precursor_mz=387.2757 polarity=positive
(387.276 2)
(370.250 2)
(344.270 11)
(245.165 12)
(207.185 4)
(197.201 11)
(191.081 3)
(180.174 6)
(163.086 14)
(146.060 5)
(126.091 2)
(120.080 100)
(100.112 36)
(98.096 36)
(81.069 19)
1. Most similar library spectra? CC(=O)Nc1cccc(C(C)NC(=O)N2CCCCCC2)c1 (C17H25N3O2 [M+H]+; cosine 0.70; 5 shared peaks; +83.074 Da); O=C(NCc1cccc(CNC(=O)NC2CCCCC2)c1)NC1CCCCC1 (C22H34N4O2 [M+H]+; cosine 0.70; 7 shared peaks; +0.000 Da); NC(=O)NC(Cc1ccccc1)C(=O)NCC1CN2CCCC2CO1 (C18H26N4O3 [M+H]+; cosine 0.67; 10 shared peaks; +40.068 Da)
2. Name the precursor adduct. [M+H]+
3. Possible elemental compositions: C14H36ClFN8O (-0.1 ppm), C22H34N4O2 (+0.6 ppm), C12H32F2N10O2 (+1.7 ppm), C19H38ClF3N2 (+2.2 ppm), C19H35FN4O3 (-2.3 ppm); 16 CHNOPSFCl formulas within 5 ppm
4. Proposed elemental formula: C22H34N4O2
5. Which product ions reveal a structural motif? 120.080 = phenylalanine immonium
6. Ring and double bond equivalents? 8
7. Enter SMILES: CC1CCN(C2CCC(NC(=O)C(Cc3ccccc3)NC(N)=O)CC2)CC1
8. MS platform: Orbitrap ID-X
9. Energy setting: NCE 45
